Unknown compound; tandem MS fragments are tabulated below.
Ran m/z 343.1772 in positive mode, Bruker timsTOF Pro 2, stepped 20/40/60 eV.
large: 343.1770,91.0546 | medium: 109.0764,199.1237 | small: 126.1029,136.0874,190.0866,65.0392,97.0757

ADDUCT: [M+H]+
PRECURSOR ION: C18H23N4O3+
FRAGMENTS: 199.1237 C13H15N2+; 126.1029 C6H12N3+; 109.0764 C6H9N2+; 91.0546 C7H7+
DIAGNOSTIC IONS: 91.0546 = benzyl/tropylium
FORMULA: C18H22N4O3
SMILES: Cn1ccnc1CCNC(=O)C1COCC(=O)N1Cc1ccccc1
NAME: 4-benzyl-N-[2-(1-methyl-1H-imidazol-2-yl)ethyl]-5-oxomorpholine-3-carboxamide
